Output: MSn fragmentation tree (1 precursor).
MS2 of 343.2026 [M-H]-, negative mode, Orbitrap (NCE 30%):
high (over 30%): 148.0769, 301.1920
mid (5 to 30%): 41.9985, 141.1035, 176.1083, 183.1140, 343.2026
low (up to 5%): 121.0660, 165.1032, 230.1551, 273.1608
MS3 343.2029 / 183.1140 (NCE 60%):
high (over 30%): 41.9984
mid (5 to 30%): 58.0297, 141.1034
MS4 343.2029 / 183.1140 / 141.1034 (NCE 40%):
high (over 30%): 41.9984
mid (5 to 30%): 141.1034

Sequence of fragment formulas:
C20H27N2O3-, minus C11H12O gives C9H15N2O2-, minus C2H2O gives C7H13N2O-
1. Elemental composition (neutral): C20H28N2O3
2. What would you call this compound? 1-acetamido-N-(8-ethyl-3,4-dihydro-2H-1-benzopyran-4-yl)cyclohexane-1-carboxamide
3. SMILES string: CCc1cccc2c1OCCC2NC(=O)C1(NC(C)=O)CCCCC1
